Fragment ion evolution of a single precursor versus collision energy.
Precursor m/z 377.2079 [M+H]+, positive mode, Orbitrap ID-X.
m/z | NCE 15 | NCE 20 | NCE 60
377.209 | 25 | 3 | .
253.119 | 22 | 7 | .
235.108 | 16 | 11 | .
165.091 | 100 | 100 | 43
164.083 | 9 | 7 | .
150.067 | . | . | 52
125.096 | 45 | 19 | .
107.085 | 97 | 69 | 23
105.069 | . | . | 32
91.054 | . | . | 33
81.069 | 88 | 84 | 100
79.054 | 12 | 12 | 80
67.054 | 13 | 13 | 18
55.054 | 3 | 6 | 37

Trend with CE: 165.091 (C10H13O2+) dominant early, 81.069 (C6H9+) dominant late.
1. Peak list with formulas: 253.119 C12H17N2O4+, 235.108 C12H15N2O3+, 165.091 C10H13O2+, 150.067 C9H10O2+, 125.096 C8H13O+, 107.085 C8H11+, 105.069 C8H9+, 91.054 C7H7+
2. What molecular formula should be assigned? C20H28N2O5
3. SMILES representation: COc1ccc(CCNC(=O)C(=O)NC2CC3(COC(C)C3)C2)cc1OC
